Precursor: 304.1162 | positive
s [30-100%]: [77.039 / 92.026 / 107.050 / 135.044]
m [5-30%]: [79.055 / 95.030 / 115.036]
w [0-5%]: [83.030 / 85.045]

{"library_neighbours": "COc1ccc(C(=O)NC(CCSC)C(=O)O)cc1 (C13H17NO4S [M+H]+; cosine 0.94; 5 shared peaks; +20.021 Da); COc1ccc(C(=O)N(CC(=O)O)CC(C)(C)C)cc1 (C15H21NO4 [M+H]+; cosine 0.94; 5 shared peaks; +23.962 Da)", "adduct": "[M+H]+", "candidate_formulas": "C9H20ClF2N5S (-2.2 ppm), C14H16F3NO3 (+2.3 ppm), C8H21N3O7S (-3.6 ppm), C14H22ClNO2S (+9.7 ppm); 43 CHNOPSFCl formulas within 10 ppm", "formula": "C14H16F3NO3", "smiles": "C(=O)(c1ccc(OC)cc1)N1CCC(O)(C(F)(F)F)CC1", "name": "1-(4-methoxybenzoyl)-4-(trifluoromethyl)piperidin-4-ol", "instrument": "Bruker timsTOF Pro 2", "collision_energy": "60 eV", "ccs": "164.7"}
